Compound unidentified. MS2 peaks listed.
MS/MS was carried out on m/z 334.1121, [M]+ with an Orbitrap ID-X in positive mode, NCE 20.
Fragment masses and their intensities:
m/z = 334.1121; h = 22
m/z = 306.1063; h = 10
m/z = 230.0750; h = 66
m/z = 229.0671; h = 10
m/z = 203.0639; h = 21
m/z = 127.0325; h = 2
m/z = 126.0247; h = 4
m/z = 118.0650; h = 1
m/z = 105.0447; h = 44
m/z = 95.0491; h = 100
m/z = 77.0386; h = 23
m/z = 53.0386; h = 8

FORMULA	C18H16N5S+
CLASS	Organoheterocyclic compounds > Azoles > Tetrazoles
SMILES	Cc1nc(-[n+]2nc(-c3ccccc3)nn2-c2ccccc2)sc1C
NAME	Thiazolyl Blue cation
